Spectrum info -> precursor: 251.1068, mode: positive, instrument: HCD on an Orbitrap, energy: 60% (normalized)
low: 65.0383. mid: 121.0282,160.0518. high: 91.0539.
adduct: [M+H]+
formula: C17H14O2
name: 2-(2-Phenylethyl)chromone
smiles: O=c1cc(CCc2ccccc2)oc2ccccc12
main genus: Aquilaria
